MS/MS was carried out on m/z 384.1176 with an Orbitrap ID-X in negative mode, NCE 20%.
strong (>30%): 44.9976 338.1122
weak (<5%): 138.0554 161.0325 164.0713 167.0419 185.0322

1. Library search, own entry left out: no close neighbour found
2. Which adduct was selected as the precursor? [M+HCOO]-
3. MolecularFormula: C16H16F3N3O2
4. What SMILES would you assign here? N(C(=O)c1cc(C)oc1C)C1CN(c2cc(C(F)(F)F)ccn2)C1
